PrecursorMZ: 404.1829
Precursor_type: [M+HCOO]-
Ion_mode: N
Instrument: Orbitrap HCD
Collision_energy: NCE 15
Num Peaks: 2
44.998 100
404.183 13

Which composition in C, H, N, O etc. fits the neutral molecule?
C19H25N3O4
Assigned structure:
O=C(NCC1CC(=O)N(c2ccc3c(c2)OCO3)C1)NC1CCCCC1
